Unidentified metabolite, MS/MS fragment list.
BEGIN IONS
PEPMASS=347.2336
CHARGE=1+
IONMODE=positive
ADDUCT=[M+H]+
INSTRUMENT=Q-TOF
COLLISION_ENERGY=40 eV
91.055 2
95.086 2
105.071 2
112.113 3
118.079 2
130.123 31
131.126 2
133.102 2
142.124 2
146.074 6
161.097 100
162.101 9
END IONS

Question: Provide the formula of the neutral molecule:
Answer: C20H30N2O3
Question: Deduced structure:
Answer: CCC1C(CO)CCN1C(=O)CNC(=O)c1ccc(C(C)(C)C)cc1
